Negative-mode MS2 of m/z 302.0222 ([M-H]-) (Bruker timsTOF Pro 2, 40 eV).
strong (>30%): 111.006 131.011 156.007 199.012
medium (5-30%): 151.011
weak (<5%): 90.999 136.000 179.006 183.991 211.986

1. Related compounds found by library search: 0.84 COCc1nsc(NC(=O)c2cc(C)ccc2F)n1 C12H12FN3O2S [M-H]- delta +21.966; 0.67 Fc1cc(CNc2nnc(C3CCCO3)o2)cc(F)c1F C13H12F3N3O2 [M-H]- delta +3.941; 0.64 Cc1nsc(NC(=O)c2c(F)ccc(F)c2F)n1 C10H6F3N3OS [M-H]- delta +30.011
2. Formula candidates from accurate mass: C15H10ClNO4 (-1.2 ppm), C11H8F3N3O2S (+1.8 ppm), C8H7ClFN7O3 (+3.9 ppm), C13H9N3O4S (-6.3 ppm); 62 CHNOPSFCl formulas within 10 ppm
3. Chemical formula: C11H8F3N3O2S
4. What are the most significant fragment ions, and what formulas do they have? 156.007 C7HF3N-; 131.011 C6H2F3-; 111.006 C6HF2-
5. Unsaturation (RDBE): 8
6. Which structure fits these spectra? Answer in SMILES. COCc1nsc(NC(=O)c2cc(F)c(F)cc2F)n1
